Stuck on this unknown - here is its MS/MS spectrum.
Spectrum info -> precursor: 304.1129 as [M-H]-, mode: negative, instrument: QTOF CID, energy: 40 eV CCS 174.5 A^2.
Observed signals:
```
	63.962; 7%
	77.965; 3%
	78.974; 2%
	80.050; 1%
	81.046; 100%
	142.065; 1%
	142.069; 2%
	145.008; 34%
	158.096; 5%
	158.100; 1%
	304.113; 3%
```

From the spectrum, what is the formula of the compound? C15H19N3O2S. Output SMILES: Cn1cc(S(=O)(=O)NC2CC(C)(C)c3ccccc32)cn1.
